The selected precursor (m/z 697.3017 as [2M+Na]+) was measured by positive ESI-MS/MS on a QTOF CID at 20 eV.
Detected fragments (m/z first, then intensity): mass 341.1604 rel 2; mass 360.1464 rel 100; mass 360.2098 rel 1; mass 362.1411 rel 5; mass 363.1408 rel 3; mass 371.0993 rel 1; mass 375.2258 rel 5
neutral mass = 337.1557
formula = C17H24ClN3O2
precursor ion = C34H48Cl2N6NaO4+
